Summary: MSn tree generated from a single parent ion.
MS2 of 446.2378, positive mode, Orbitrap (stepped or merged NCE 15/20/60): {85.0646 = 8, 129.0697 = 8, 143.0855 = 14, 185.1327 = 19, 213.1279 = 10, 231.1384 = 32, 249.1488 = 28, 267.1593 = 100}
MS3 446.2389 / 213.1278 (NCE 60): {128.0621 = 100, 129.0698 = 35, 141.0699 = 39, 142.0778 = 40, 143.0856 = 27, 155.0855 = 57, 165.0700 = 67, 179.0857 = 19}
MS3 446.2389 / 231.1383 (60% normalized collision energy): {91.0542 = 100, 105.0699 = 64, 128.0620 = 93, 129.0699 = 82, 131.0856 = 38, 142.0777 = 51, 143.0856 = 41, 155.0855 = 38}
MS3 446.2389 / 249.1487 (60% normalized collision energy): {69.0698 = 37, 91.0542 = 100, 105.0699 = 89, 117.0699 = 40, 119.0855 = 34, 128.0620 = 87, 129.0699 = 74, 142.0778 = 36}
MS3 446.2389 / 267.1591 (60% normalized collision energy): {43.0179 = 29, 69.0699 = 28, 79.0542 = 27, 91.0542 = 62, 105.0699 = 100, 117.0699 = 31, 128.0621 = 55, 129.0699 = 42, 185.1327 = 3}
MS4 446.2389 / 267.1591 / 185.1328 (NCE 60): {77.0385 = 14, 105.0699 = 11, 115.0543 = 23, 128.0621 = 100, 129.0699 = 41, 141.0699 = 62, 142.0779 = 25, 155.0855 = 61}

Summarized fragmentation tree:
C21H36NO9+, minus C6H19NO8 gives C15H17O+
C21H36NO9+, minus C6H17NO7 gives C15H19O2+
C21H36NO9+, minus C6H15NO6 gives C15H21O3+
C21H36NO9+, minus C6H13NO5 gives C15H23O4+, minus CH6O4 gives C14H17+
{"adduct": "[M+NH4]+", "formula": "C21H32O9", "smiles": "C=C1C(=O)OC2CC(C)=C(C(C)CCCOC3OC(CO)C(O)C(O)C3O)C(O)C12"}
